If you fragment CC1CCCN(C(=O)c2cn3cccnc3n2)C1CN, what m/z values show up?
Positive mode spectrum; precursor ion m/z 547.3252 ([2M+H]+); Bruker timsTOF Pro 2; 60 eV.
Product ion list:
strong (>30%): 256.1560 257.1393
medium (5-30%): 98.0976 138.1279 146.0348 175.0630 274.1683
Collision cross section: 226.0
